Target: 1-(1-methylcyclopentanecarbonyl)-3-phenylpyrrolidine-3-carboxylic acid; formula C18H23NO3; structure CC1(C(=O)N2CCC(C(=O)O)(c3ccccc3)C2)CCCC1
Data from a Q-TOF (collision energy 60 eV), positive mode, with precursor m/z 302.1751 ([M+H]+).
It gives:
# mz	norm. int.
77.040	3
83.086	100
91.054	9
103.055	4
104.052	3
105.070	6
115.055	20
117.071	27
127.053	8
128.061	10
129.070	22
144.081	5
146.097	16
CCS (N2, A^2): 171.7
